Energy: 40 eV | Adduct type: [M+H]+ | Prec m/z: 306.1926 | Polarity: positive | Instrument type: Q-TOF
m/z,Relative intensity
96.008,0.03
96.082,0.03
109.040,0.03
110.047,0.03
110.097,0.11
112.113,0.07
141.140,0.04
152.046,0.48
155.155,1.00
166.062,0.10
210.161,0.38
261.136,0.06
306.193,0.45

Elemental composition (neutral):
C15H23N5O2
Molecular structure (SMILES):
C1CN(C(=O)NCc2nccc(OC)n2)CC12CCN(C)C2
What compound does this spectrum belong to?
N-[(4-methoxypyrimidin-2-yl)methyl]-7-methyl-2,7-diazaspiro[4.4]nonane-2-carboxamide
